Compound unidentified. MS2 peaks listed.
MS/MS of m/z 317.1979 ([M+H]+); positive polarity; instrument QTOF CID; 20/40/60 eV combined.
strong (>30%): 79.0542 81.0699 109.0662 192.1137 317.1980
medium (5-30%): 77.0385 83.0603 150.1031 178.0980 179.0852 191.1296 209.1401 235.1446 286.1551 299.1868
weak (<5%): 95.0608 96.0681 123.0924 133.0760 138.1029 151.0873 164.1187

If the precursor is [M+H]+, then M = 317.1979 - 1.0073 = 316.1906 Da.
Note: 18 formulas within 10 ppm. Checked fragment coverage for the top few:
C17H24N4O2 +2.2 ppm, 98%
C15H29N2O3P -3.0 ppm, 95%
C10H21FN10O +7.1 ppm, 100%
Rather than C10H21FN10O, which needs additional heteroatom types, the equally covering C17H24N4O2 is selected (+2.2 ppm, RDBE 8).
Annotated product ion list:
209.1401 C10H17N4O+, loss of C7H8O
192.1137 C10H14N3O+, loss of C7H11NO
191.1296 C10H15N4+, loss of C7H10O2
109.0662 C7H9O+, loss of C10H16N4O
83.0603 C4H7N2+, loss of C13H18N2O2
81.0699 C6H9+, loss of C11H16N4O2
79.0542 C6H7+, loss of C11H18N4O2
Candidate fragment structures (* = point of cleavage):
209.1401 *NC1CCC(=O)N(C)C1c1nccn1C
192.1137 *C1CCC(=O)N(C)C1c1nccn1C
109.0662 *C(=O)C(C)=C1CCC1
83.0603 *c1nccn1C
Pretty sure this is CC(C(=O)NC1CCC(=O)N(C)C1c1nccn1C)=C1CCC1 - formula checks out as C17H24N4O2.
